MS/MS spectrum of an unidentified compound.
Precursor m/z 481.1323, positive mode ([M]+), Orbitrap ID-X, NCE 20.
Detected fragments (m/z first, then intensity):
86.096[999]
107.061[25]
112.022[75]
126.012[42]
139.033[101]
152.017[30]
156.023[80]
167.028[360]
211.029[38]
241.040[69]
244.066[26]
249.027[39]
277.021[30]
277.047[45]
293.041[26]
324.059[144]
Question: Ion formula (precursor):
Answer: C19H25N6O5S2+
Question: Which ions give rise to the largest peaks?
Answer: 324.059 C12H14N5O2S2+, 167.028 C7H7N2OS+, 156.023 C5H6N3OS+, 152.017 C7H6NOS+, 139.033 C6H7N2S+, 126.012 C4H4N3S+, 112.022 C5H6NS+, 86.096 C5H12N+
Question: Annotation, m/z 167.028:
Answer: C7H7N2OS+
Question: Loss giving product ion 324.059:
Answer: C7H11NO3
Question: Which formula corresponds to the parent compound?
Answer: C19H25N6O5S2+
Question: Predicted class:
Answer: Lactams / Beta lactams
Question: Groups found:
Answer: carboxylic acid, amide, lactam, quaternary ammonium, aniline nitrogen, thioether, pyrrolidine
Question: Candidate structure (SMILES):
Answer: CON=C(C(=O)NC1C(=O)N2C(C(=O)O)=C(C[N+]3(C)CCCC3)CSC12)c1csc(N)n1
Question: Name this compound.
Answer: cefepime
